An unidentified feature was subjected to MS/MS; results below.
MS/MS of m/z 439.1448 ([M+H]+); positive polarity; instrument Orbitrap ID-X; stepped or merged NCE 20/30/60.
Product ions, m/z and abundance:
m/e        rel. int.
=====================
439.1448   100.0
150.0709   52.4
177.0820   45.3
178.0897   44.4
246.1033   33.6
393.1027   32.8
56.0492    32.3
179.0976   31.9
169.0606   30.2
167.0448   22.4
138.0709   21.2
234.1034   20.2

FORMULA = C19H23FN4O5S
SMILES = CCOC(=O)C1=CN(CC(=O)N2CCN(c3ccc(F)cc3)CC2)S(=O)(=O)N=C1C
